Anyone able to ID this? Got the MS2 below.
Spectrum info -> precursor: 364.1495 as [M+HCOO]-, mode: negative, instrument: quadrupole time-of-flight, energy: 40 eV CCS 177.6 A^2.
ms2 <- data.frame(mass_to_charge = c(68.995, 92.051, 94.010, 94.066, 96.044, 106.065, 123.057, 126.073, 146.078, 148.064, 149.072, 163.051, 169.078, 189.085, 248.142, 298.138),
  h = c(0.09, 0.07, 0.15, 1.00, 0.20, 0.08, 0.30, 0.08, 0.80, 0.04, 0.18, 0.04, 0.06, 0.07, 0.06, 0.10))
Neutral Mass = 319.1508
Precursor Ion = C15H21F3N3O4-
Fragments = 146.078 C7H10F2N-, 123.057 C6H7N2O-, 94.066 C6H8N-
Formula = C14H20F3N3O2
Rdbe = 5
Groups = urea, trifluoromethyl
Smiles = Cc1noc(C)c1CNC(=O)NC(C1CCCC1)C(F)(F)F
Name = 1-(1-cyclopentyl-2,2,2-trifluoroethyl)-3-[(3,5-dimethyl-1,2-oxazol-4-yl)methyl]urea
